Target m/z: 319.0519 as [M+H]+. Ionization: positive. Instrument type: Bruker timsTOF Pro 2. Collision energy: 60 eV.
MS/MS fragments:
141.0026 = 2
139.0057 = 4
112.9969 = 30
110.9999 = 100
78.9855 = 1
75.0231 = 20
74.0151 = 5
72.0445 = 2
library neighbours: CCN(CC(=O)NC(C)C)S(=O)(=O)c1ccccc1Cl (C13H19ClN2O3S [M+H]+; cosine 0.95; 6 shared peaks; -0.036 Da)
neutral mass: 318.0441
formula: C12H15ClN2O4S
fragments: 110.9999 C6H4Cl+; 75.0231 C6H3+; 74.0151 C6H2+
rdbe: 6
smiles: CCNC(=O)C(=O)NCCS(=O)(=O)c1ccc(Cl)cc1
